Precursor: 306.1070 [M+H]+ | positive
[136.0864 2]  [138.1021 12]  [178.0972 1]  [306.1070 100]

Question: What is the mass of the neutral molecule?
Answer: 305.0998
Question: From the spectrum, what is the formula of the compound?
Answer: C15H16FN3OS
Question: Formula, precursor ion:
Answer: C15H17FN3OS+
Question: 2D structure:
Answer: Cn1nc2c(c1NC(=O)CSc1ccc(F)cc1)CCC2
Question: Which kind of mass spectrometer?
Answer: Orbitrap ID-X
Question: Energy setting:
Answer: NCE 20
